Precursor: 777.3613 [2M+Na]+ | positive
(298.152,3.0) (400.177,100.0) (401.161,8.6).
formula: C21H23N5O2
instrument: Bruker timsTOF Pro 2
collision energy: 40 eV
ccs: 275.4
